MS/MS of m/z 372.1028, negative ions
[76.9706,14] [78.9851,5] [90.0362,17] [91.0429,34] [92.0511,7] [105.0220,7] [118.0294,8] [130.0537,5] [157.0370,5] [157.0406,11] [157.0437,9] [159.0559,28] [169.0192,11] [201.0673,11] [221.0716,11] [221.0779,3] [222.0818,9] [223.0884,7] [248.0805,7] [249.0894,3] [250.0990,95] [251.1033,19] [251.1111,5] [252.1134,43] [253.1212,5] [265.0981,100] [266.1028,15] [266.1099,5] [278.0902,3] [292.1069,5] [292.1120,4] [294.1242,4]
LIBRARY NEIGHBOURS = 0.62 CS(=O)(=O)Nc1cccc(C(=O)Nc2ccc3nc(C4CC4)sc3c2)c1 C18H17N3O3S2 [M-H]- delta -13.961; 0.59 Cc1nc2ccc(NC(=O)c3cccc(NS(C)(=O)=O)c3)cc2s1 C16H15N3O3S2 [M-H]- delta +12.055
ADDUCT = [M-H]-
CANDIDATE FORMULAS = C18H19N3O4S (+1.2 ppm), C21H16ClN5 (+1.8 ppm), C12H22Cl2FN5O3 (+4.6 ppm), C21H21ClFNS (+9.0 ppm); 112 CHNOPSFCl formulas within 10 ppm
FORMULA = C18H19N3O4S
FRAGMENTS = 265.0981 C16H13N2O2-, 252.1134 C15H14N3O-, 250.0990 C15H12N3O-, 201.0673 C11H9N2O2-, 159.0559 C9H7N2O-, 91.0429 C6H5N-, 90.0362 C6H4N-, 76.9706 CHO2S-
SMILES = C1Cc2cc(NC(=O)c3cccc(NS(C)(=O)=O)c3)ccc2N1C(C)=O
INSTRUMENT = Bruker timsTOF Pro 2
COLLISION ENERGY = 60 eV
CCS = 199.2
